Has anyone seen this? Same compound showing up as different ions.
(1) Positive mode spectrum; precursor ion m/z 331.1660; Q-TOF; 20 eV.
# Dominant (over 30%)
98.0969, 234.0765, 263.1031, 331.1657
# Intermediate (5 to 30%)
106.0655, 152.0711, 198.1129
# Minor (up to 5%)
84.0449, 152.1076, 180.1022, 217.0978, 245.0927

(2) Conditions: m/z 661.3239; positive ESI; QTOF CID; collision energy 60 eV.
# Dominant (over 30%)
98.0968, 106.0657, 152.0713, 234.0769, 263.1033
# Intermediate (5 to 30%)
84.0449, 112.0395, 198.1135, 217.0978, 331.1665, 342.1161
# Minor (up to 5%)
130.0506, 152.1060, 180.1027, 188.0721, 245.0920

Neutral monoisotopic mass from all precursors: 330.1587 from 331.1660 as [M+H]+; 330.1583 from 661.3239 as [2M+H]+.
Formula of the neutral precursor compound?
C18H22N2O4
Exercise: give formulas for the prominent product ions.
from the [2M+H]+ precursor, 263.1033 C13H15N2O4+; 234.0769 C12H12NO4+; 152.0713 C8H10NO2+; 106.0657 C7H8N+; 98.0968 C6H12N+
2D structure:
c1ccc(N(CC(=O)O)C(=O)C2CC(=O)N(C3CCCC3)C2)cc1
